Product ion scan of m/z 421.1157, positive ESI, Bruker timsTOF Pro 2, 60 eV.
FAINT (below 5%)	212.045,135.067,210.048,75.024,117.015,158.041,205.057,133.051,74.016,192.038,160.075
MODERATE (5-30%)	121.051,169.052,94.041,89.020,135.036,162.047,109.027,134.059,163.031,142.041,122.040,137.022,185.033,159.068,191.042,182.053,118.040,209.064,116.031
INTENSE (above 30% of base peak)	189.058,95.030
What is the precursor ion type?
[M+H]+
Formula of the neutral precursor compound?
C17H12F4N8O
Top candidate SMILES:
Fc1cccc(-c2noc(C3(C(F)(F)F)CCN(c4nccn5nnnc45)C3)n2)c1
